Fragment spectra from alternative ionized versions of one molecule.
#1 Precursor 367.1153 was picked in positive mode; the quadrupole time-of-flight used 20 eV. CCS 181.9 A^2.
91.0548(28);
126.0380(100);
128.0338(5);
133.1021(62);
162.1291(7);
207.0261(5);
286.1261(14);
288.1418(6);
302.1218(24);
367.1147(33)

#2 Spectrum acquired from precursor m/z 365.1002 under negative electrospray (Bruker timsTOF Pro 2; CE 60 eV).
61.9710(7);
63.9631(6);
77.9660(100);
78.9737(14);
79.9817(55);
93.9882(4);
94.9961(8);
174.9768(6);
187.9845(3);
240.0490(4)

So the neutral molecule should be 366.1080 from 367.1153 as [M+H]+, 366.1075 from 365.1002 as [M-H]-.
Question: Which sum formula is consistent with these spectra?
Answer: C17H22N2O3S2
Question: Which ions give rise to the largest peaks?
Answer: from the [M+H]+ precursor, 286.1261 C17H20NOS+, 162.1291 C11H16N+, 133.1021 C10H13+, 126.0380 C6H8NS+, 91.0548 C7H7+
Question: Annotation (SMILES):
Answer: CCCC(C(=O)NCCc1ccc(S(N)(=O)=O)s1)c1ccccc1
